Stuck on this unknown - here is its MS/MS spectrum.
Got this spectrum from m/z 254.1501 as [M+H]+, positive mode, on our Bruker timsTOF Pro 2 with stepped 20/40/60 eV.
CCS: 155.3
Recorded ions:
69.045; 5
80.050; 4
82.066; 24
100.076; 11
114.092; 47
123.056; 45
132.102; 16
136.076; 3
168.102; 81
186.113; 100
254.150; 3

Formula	C12H19N3O3
Smiles	COC1CC(CO)N(C(=O)CCn2cccn2)C1
